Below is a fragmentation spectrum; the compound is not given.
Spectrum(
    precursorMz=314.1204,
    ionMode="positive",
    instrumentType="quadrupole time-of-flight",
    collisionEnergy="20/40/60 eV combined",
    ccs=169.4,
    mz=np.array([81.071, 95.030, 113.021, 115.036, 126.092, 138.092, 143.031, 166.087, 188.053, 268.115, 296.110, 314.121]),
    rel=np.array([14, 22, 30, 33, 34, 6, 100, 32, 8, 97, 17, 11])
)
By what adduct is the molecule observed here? [M+H]+. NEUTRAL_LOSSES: CH2O2 (formic acid (or H2O + CO)) to 268.115. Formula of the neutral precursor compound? C15H17F2NO4. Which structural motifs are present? carboxylic acid, amide, benzene ring, aryl fluoride. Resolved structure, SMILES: O=C(COc1ccc(F)cc1F)NC1CCC(C(=O)O)CC1.
